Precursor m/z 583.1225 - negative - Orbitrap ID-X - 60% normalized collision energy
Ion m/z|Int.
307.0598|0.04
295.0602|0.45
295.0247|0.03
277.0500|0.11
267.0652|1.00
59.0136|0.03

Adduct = [M+Cl]-
Formula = C26H28O13
Precursor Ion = C26H28ClO13-
Fragments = 295.0602 C17H11O5-; 277.0500 C17H9O4-
Class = Phenylpropanoids and polyketides > Isoflavonoids
Np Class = Shikimates and Phenylpropanoids; Isoflavonoids; Isoflavones
Smiles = O=c1c(-c2ccc(O)cc2)coc2c(C3OC(COC4OCC(O)C(O)C4O)C(O)C(O)C3O)c(O)ccc12
Name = Puerarin 6''-O-xyloside
Main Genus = Pueraria
